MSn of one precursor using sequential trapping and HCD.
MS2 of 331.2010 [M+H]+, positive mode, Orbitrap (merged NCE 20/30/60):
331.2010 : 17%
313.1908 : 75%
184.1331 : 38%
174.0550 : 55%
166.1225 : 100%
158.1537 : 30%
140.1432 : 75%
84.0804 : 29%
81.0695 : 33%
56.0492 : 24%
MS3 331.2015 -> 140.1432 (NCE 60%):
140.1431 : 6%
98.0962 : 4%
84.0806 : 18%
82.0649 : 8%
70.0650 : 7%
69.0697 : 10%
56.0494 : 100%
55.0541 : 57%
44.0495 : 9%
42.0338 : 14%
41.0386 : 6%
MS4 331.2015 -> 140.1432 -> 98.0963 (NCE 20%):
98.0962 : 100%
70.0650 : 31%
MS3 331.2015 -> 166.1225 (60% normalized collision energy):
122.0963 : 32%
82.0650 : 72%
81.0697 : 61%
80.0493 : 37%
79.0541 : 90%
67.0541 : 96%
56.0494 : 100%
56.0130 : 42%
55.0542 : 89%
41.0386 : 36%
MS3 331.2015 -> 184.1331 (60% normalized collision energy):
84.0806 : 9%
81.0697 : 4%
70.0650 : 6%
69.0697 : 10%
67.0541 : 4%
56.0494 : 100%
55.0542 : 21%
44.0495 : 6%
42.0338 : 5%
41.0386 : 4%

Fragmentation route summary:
C19H27N2O3+ -(C10H9NO3)-> C9H18N+ -(C3H6)-> C6H12N+
C19H27N2O3+ -(C9H11NO2)-> C10H16NO+
C19H27N2O3+ -(C9H9NO)-> C10H18NO2+
1. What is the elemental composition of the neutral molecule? C19H26N2O3
2. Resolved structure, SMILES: COc1ccc2[nH]c(C(=O)N3CCC(CC(C)(C)O)CC3)cc2c1
